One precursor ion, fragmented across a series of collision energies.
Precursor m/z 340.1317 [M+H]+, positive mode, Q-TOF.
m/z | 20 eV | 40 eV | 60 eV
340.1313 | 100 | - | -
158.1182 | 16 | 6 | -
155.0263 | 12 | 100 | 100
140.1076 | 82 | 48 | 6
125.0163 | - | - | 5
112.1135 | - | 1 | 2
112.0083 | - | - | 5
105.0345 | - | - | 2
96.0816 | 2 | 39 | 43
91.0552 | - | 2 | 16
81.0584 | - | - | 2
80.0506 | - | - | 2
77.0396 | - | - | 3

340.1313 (C17H23ClNO4+) is most intense at low collision energy but is overtaken by 155.0263 (C8H8ClO+) at high collision energy.
{"fragments": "158.1182 C8H16NO2+, 155.0263 C8H8ClO+, 140.1076 C8H14NO+, 96.0816 C6H10N+, 91.0552 C7H7+", "formula": "C17H22ClNO4", "name": "3-{1-[2-(2-chloro-4-methoxyphenyl)acetyl]piperidin-3-yl}propanoic acid", "smiles": "COc1ccc(CC(=O)N2CCCC(CCC(=O)O)C2)c(Cl)c1"}
